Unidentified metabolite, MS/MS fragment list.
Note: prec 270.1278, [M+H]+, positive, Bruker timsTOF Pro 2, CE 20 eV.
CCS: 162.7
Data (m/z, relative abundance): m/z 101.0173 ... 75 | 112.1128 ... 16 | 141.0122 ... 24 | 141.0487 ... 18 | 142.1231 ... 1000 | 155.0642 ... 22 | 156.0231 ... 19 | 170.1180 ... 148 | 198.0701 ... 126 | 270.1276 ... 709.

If [M+H]+ is correct, the neutral compound is 270.1278 - 1.0073 = 269.1205 Da.
19 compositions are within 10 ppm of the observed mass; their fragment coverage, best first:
C12H19N3O2S +2.7 ppm, 100%
C9H17F2N3O4 +6.7 ppm, 90%
C10H21FNO4P +4.8 ppm, 89%
C9H20FN3O3S -1.6 ppm, 86%
Looks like C12H19N3O2S is the answer: fragments fit, +2.7 ppm, RDBE 5.
Candidate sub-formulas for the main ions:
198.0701 C8H12N3OS+, loss of C4H8O
170.1180 C9H16NO2+, loss of C3H4N2S
142.1231 C8H16NO+, loss of C4H4N2OS
101.0173 C3H5N2S+, loss of C9H15NO2
Our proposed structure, CC1CN(CC(=O)Nc2nccs2)CC(C)(C)O1, matches the formula C12H19N3O2S.
